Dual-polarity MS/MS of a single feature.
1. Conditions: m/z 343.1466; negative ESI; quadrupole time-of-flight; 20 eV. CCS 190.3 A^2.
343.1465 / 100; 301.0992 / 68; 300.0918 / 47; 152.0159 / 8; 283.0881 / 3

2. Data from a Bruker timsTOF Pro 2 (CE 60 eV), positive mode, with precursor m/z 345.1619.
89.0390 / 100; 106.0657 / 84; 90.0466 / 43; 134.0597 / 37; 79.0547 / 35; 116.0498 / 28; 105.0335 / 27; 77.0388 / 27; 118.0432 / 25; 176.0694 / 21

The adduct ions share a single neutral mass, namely 344.1539 from 343.1466 as [M-H]-; 344.1546 from 345.1619 as [M+H]+.
Elemental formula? C19H21FN2O3
Can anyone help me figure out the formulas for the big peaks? from the [M-H]- precursor, 301.0992 C16H14FN2O3-, 300.0918 C16H13FN2O3-, 152.0159 C7H3FNO2-
Output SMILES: CC(=O)NCc1ccc(C(=O)Nc2cc(F)ccc2OC(C)C)cc1
